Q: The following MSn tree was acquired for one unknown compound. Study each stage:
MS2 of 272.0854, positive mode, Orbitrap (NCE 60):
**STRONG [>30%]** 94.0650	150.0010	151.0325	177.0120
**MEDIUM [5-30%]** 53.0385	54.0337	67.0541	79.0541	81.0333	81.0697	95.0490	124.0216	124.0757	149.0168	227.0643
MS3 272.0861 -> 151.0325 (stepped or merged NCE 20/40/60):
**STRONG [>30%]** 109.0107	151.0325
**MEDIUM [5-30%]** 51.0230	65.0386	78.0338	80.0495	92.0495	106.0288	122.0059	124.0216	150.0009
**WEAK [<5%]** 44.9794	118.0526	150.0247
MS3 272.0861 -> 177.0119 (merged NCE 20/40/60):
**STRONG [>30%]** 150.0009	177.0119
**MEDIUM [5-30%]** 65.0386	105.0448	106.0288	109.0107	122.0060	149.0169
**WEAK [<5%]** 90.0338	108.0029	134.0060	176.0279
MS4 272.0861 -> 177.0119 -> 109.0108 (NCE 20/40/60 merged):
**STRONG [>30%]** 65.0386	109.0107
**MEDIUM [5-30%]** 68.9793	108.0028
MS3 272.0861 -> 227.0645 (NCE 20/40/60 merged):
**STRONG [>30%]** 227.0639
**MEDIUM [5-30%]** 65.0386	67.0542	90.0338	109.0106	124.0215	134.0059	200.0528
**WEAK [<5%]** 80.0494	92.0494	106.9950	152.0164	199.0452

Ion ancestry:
C14H14N3OS+ -(CH3NO)-> C13H11N2S+
- Precursor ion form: [M+H]+
- Top-ranked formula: C14H13N3OS
- What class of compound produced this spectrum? Benzothiazoles
- SMILES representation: O=c1c2c([nH]n1-c1nc3ccccc3s1)CCCC2
